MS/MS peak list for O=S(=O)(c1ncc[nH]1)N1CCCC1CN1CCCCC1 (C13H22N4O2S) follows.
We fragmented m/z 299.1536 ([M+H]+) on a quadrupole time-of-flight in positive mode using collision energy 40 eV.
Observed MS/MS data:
>30%: [83.073 [C5H9N+] / 84.081 [C5H10N+] / 98.097 [C6H12N+] / 160.018 / 214.066 [C8H12N3O2S+] / 299.155 [C13H23N4O2S+]]
5-30%: [82.066 [C5H8N+] / 86.097 [C5H12N+] / 99.002 / 114.997 [C3H3N2OS+] / 117.012 / 130.992 [C3H3N2O2S+] / 148.019 / 150.103 / 169.171 [C10H21N2+] / 231.118 [C10H19N2O2S+]]
